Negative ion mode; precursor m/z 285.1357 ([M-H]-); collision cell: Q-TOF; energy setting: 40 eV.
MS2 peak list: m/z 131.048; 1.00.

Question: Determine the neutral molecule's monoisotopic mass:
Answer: 286.1430
Question: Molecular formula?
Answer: C15H18N4O2
Question: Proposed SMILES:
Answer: NC(=O)Nc1ccc(-c2noc(CC3CCCC3)n2)cc1
